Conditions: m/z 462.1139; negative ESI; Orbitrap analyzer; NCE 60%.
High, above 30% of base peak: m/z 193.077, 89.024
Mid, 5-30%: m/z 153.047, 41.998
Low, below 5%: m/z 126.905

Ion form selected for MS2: [M+Cl]-. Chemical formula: C24H18FN5O2. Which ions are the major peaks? 193.077 C13H9N2-, 153.047 C7H6FN2O-, 41.998 CNO-. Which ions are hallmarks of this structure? 41.998 = cyanate. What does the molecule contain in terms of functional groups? amide; nitrile; benzene ring; pyrazole; aryl fluoride. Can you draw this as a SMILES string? N#CCCn1cc(C(=O)Nc2ccc(F)c(C(N)=O)c2)c(-c2cccc3ccccc23)n1.
